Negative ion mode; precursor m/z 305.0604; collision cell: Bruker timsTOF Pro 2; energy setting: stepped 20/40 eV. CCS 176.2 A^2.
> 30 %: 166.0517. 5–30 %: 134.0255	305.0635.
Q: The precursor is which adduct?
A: [M-H]-
Q: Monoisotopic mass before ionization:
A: 306.0674
Q: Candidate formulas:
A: C14H14N2O4S (+0.8 ppm), C11H12F6O3 (-4.5 ppm), C12H13F3N2O2S (+8.8 ppm); 71 CHNOPSFCl formulas within 10 ppm
Q: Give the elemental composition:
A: C14H14N2O4S
Q: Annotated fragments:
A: 166.0517 C8H8NO3-, 134.0255 C7H4NO2-
Q: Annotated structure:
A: COC(=O)c1cccc(NC(=O)Cc2csc(C)n2)c1O
